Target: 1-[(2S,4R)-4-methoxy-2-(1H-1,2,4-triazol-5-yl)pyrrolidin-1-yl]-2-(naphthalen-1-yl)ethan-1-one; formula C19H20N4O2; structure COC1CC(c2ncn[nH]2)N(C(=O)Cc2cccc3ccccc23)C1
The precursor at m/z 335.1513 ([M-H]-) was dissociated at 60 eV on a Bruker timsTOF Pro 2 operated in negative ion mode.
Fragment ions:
# mass | Rel. Int. | ion
68.025 | 7 | C2H2N3-
82.041 | 5 | C3H4N3-
91.031 | 3 | C5H3N2-
93.021 | 80 | C3HN4-
94.029 | 9 | C5H4NO-
95.037 | 3 | C3H3N4-
105.046 | 6 | C6H5N2-
107.049 | 3 | 
108.057 | 34 | C5H6N3-
109.052 | 10 | C4H5N4-
133.052 | 59 | C6H5N4-
135.068 | 100 | C6H7N4-
141.071 | 2 | C11H9-
167.094 | 63 | C7H11N4O-
CCS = 191.2
